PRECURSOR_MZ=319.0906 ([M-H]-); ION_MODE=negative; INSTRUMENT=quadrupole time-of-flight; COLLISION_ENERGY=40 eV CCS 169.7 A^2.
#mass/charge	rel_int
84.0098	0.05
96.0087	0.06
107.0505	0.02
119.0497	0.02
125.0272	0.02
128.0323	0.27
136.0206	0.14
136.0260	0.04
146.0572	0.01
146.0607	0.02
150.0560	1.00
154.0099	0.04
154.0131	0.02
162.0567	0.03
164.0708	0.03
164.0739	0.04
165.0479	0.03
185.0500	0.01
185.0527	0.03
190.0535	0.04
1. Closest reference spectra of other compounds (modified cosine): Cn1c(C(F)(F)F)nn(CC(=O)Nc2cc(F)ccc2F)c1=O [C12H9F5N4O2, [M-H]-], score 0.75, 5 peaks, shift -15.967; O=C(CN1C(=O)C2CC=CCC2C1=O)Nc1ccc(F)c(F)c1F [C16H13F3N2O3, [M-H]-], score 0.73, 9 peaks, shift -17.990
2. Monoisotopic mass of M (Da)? 320.0972
3. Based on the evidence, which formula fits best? C16H14F2N2O3
4. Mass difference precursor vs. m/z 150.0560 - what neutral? C8H5F2NO
5. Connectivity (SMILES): O=C(CN1C(=O)C2CC=CCC2C1=O)Nc1cc(F)ccc1F
